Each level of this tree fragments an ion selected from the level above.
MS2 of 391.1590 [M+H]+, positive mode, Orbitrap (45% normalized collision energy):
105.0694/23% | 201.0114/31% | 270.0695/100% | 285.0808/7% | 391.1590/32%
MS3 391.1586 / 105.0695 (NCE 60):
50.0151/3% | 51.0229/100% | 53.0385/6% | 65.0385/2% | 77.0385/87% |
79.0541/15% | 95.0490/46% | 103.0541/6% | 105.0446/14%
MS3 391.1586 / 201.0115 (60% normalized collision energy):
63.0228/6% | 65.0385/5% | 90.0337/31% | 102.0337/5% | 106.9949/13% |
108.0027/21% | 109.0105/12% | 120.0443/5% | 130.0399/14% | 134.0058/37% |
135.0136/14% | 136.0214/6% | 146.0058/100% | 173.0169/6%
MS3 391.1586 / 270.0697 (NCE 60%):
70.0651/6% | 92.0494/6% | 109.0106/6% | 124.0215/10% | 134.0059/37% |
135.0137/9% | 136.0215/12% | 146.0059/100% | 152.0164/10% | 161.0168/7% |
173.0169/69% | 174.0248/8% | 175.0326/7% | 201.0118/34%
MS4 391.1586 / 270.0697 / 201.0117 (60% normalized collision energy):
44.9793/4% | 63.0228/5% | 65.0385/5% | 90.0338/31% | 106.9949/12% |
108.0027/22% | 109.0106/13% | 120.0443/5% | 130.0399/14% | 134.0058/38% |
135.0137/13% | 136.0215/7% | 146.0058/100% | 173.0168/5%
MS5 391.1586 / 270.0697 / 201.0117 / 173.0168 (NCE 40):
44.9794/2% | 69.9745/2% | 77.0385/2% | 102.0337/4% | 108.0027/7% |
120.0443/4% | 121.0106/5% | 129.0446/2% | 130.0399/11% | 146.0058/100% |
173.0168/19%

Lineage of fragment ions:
C22H23N4OS+, minus C14H14N4OS gives C8H9+
C22H23N4OS+, minus C12H18N2 gives C10H5N2OS+
C22H23N4OS+, minus C8H11N gives C14H12N3OS+, minus C4H7N gives C10H5N2OS+, minus CO gives C9H5N2S+
1. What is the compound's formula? C22H22N4OS
2. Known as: 2-(1,3-benzothiazol-2-yl)-4-{[(2-phenylethyl)imino]methyl}-5-propyl-1,2-dihydro-3H-pyrazol-3-one
3. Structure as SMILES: CCCc1[nH]n(-c2nc3ccccc3s2)c(=O)c1C=NCCc1ccccc1
